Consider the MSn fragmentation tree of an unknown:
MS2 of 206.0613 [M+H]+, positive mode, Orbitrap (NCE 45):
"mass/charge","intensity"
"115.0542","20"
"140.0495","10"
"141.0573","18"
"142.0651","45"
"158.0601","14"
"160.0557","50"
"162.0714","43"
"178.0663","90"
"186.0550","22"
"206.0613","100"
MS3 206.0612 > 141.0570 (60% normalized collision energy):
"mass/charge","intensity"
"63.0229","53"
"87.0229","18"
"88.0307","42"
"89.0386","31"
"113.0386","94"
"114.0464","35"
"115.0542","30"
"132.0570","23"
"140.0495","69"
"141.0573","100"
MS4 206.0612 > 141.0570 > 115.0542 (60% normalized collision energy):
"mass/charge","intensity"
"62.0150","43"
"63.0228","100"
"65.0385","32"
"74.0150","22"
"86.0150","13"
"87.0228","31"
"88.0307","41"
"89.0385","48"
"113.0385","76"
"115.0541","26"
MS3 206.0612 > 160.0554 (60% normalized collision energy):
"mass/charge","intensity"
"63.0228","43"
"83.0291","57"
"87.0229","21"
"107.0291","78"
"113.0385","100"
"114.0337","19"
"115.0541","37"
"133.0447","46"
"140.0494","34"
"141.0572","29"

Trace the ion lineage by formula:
C11H9FNO2+ -(CH2FO2)-> C10H7N+ -(CN)-> C9H7+
C11H9FNO2+ -(CH2O2)-> C10H7FN+
1. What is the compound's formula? C11H8FNO2
2. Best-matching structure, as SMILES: Cc1cc(F)c2ncc(C(=O)O)cc2c1
